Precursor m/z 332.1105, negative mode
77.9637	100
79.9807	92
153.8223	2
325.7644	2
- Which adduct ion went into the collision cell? [M-H]-
- Which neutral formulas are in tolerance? C13H23N3O3S2 (-0.9 ppm), C13H15N7O4 (-2.3 ppm), C15H24ClNO3S (+3.7 ppm), C9H25ClN5O2PS (+6.8 ppm), C16H14F3N5 (-7.1 ppm); 62 CHNOPSFCl formulas within 10 ppm
- What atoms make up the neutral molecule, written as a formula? C13H23N3O3S2
- Can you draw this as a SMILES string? Cc1nc(N2CCC(C(C)(C)C)C(O)C2)sc1S(N)(=O)=O
- Instrument: Bruker timsTOF Pro 2
- Which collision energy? 60 eV
- CCS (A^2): 192.9
